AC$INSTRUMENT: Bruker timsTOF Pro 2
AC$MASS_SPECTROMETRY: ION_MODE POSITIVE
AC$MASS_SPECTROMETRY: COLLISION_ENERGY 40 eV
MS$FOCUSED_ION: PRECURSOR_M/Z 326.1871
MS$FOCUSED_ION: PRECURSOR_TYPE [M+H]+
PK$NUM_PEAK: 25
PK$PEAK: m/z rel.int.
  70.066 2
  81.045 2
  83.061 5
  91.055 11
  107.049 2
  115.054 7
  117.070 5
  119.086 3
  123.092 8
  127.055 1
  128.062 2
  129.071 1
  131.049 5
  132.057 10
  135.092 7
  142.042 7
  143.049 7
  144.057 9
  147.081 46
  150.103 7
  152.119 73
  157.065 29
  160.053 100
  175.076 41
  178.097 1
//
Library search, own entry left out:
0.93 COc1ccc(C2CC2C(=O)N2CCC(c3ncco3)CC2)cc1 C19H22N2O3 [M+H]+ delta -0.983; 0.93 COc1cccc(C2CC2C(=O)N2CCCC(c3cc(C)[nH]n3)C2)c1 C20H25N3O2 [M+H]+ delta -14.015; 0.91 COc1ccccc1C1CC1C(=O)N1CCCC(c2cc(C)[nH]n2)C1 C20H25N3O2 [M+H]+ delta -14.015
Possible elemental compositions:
C14H26F3N3S (-0.4 ppm), C19H23N3O2 (+2.4 ppm), C17H28NO3P (-2.6 ppm), C9H24FN9OS (-3.2 ppm), C14H24ClN7 (+5.1 ppm); 28 CHNOPSFCl formulas within 10 ppm
Top-ranked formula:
C19H23N3O2
Identify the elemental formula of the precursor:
C19H24N3O2+
Assign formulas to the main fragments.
160.053 C8H6N3O+, 152.119 C8H14N3+, 147.081 C10H11O+
Structurally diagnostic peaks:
91.055 = benzyl/tropylium
Compute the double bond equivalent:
10
Structural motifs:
amide, methoxy, benzene ring, piperidine, pyrazole
Structure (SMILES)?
c1(C2CCCN(C(=O)C3CC3c3ccc(OC)cc3)C2)ccn[nH]1
